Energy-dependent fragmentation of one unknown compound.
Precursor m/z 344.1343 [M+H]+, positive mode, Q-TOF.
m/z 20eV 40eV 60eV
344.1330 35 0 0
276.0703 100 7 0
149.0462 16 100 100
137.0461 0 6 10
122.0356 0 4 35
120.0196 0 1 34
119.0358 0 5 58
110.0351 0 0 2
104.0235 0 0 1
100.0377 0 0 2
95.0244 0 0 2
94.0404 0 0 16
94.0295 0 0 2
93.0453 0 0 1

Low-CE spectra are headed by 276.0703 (C9H9F3N5O2+); high-CE spectra are headed by 149.0462 (C6H5N4O+).
fragments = 276.0703 C9H9F3N5O2+, 149.0462 C6H5N4O+, 120.0196 C5H2N3O+, 119.0358 C5H3N4+
formula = C14H16F3N5O2
smiles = O=C(Cn1[nH]cc2c(=O)ncnc1-2)N(CC(F)(F)F)C1CCCC1
name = N-cyclopentyl-2-{4-oxo-1H,2H,4H-pyrazolo[3,4-d]pyrimidin-1-yl}-N-(2,2,2-trifluoroethyl)acetamide
